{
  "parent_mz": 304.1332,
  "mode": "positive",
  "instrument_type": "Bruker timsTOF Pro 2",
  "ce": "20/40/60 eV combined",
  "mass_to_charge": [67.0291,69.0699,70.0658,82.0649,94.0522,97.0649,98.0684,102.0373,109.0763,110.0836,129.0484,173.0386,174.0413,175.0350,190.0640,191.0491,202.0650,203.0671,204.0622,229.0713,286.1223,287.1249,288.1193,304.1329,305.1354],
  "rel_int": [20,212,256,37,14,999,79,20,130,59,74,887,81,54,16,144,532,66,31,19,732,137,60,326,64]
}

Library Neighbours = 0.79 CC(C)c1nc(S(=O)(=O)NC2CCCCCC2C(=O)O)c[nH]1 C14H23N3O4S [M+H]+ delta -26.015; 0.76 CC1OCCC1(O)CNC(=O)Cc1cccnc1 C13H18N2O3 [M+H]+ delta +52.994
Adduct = [M+H]+
Neutral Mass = 303.1253
Formula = C12H21N3O4S
Fragments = 286.1223 C12H20N3O3S+; 173.0386 C6H9N2O2S+; 97.0649 C6H9O+
Groups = carboxylic acid; sulfonamide; imidazole
Smiles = CC(C)c1nc(S(=O)(=O)NCC(C(=O)O)C(C)C)c[nH]1
